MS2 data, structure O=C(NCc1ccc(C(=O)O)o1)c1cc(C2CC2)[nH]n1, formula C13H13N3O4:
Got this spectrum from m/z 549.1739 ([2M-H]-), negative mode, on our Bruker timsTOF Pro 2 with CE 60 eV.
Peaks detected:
Dominant, 30-100% | 107.0606; 150.0671; 230.0937
Intermediate, 5-30% | 96.0443; 120.0450; 132.0562; 160.0514; 184.0884
CCS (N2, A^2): 230.4
